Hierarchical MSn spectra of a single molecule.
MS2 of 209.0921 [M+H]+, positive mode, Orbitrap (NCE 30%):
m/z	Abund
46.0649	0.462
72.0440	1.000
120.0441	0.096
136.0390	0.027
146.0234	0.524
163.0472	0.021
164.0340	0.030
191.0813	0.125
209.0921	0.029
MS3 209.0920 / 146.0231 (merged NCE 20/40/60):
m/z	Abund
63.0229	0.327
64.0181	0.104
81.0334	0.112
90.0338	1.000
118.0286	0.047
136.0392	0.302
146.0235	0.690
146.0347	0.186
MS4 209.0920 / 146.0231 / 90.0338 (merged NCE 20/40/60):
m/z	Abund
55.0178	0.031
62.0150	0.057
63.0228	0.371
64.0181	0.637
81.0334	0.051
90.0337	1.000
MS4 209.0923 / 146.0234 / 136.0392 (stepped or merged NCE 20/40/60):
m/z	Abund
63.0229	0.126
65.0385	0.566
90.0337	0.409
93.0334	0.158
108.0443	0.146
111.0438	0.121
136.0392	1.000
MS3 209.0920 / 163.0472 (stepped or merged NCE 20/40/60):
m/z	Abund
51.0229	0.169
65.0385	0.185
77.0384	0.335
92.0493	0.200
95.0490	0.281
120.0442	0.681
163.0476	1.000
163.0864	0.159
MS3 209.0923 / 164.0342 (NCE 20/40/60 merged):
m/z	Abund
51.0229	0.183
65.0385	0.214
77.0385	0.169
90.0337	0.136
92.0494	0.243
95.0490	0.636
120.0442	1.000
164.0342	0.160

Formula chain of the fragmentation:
C10H13N2O3+, minus C2H9NO gives C8H4NO2+, minus C2O2 gives C6H4N+
C10H13N2O3+, minus C2H7N gives C8H6NO3+
Molecular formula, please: C10H12N2O3. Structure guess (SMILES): CN(C)C(=O)Nc1cccc(C(=O)O)c1.
